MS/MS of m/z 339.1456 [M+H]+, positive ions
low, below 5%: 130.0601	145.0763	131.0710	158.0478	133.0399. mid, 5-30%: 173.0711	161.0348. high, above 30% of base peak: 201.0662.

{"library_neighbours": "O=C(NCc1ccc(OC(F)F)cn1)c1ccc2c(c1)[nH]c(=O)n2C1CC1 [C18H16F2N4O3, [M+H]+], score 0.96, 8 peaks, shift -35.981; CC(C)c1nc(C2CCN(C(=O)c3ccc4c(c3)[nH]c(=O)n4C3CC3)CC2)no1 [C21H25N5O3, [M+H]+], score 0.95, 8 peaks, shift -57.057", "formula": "C18H18N4O3", "precursor_ion": "C18H19N4O3+", "smiles": "c1(=O)cccc(CN(C)C(=O)c2ccc3c(c2)[nH]c(=O)n3C2CC2)[nH]1", "instrument": "Bruker timsTOF Pro 2", "collision_energy": "40 eV", "ccs": "186.9"}
